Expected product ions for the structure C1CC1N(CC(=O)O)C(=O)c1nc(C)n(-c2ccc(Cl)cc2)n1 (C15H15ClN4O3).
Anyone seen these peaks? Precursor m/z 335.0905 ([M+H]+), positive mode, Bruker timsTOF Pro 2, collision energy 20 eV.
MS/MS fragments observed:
large: m/z 220.0278 238.0384 335.0911
medium: m/z 289.0855
small: m/z 250.0744
